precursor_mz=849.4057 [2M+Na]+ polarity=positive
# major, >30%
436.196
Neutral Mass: 413.2063
Formula: C21H27N5O4
Instrument: Bruker timsTOF Pro 2
Collision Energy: 60 eV
Ccs: 276.4
